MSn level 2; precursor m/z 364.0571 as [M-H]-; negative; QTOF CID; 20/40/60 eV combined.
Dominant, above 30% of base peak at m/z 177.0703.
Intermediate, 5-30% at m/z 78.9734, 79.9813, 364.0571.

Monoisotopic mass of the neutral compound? 365.0635. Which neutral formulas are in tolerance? C13H20ClN3O3S2 (+2.5 ppm), C18H14ClF2NO3 (+3.7 ppm), C9H16ClN9OS2 (+9.9 ppm); 140 CHNOPSFCl formulas within 10 ppm. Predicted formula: C13H20ClN3O3S2. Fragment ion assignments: 177.0703 C6H13N2O2S-; 79.9813 H2NO2S-; 78.9734 HNO2S-. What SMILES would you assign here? NS(=O)(=O)CC1CCN(C(=O)NCCc2ccc(Cl)s2)CC1.
